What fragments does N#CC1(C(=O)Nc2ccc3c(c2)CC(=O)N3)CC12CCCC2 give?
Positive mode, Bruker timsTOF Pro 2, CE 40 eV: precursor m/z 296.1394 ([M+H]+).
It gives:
104.0502 5
120.0822 7
132.0446 17
147.0564 9
147.0928 5
148.0752 9
149.0708 11
161.0711 12
171.0565 11
183.0558 8
184.0624 5
185.0732 7
187.0522 5
200.0826 29
201.0666 17
211.0512 11
225.1011 5
228.0777 100
240.0761 9
278.1290 7
CCS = 185.5
